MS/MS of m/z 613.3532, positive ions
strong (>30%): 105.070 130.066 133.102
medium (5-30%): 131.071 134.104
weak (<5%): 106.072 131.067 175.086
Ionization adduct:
[2M+H]+
Exact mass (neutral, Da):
306.1732
Candidate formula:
C20H22N2O
Which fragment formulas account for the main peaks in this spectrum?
175.086 C10H11N2O+; 133.102 C10H13+; 130.066 C9H8N+; 105.070 C8H9+
Compound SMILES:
CCC(NC(=O)Cc1c[nH]c2ccccc12)c1ccc(C)cc1
Instrument:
Bruker timsTOF Pro 2
CE:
60 eV
Collision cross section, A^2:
244.4
